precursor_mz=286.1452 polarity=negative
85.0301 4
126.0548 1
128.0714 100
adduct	[M-H]-
formula	C17H21NO3
rdbe	8
groups	carboxylic acid; amide; benzene ring; pyrrolidine
smiles	O=C(O)C1(C)CCN(C(=O)Cc2ccc3c(c2)CCC3)C1
instrument	Bruker timsTOF Pro 2
collision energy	60 eV
ccs	185.6
